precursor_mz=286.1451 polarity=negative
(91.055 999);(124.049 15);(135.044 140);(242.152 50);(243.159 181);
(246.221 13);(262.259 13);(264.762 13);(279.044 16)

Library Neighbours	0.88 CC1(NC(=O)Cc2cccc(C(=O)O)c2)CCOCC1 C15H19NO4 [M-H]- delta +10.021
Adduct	[M-H]-
Neutral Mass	287.1521
Formula	C17H21NO3
Fragments	135.044 C8H7O2-; 91.055 C7H7-
Smiles	C1CC2CCC1(CNC(=O)Cc1cccc(C(=O)O)c1)C2
Instrument	Bruker timsTOF Pro 2
Collision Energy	40 eV
Ccs	176.9
